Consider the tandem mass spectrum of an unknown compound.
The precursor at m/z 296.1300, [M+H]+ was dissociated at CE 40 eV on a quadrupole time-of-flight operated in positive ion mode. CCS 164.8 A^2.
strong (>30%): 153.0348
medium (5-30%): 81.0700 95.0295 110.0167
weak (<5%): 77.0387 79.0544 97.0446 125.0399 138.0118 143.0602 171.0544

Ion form [M+H]+; neutral M computed as 296.1300 - 1.0073 = 295.1227.
Q: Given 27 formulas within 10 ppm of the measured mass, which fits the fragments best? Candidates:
C9H22N5O2PS -1.6 ppm, 89%
C15H18FNO4 +2.5 ppm, 99%
C11H23ClN3O2P +3.7 ppm, 78%
C18H17NO3 +6.4 ppm, 88%
C15H19ClFN3 -8.2 ppm, 98%
On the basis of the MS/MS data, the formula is C15H18FNO4 (+2.5 ppm; 7 rings and double bonds).
What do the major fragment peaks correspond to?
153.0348 C8H6FO2+, loss of C7H13NO2
138.0118 C7H3FO2+, loss of C8H16NO2
110.0167 C6H3FO+, loss of C9H16NO3
97.0446 C6H6F+, loss of C9H13NO4
95.0295 C6H4F+, loss of C9H15NO4
81.0700 C6H9+, loss of C9H10FNO4
These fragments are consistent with 4-(5-fluoro-2-methoxybenzamido)cyclohexane-1-carboxylic acid, C15H18FNO4 (C1CC(C(=O)O)CCC1NC(=O)c1cc(F)ccc1OC).
